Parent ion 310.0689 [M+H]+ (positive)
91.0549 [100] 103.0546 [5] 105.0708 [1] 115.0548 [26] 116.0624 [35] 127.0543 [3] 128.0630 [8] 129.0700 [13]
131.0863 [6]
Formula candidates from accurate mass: C13H15N3O2S2 (+3.4 ppm), C12H12ClN5O3 (-4.0 ppm), C14H16NO3PS (+9.0 ppm); 69 CHNOPSFCl formulas within 10 ppm. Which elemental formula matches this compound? C13H15N3O2S2. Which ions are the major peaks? 131.0863 C10H11+; 129.0700 C10H9+; 116.0624 C9H8+; 115.0548 C9H7+; 103.0546 C8H7+; 91.0549 C7H7+. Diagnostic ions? 91.0549 = benzyl/tropylium. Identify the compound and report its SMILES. O=S(=O)(Nc1nnc(C)s1)c1ccc2c(c1)CCCC2. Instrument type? Bruker timsTOF Pro 2. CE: 60 eV.
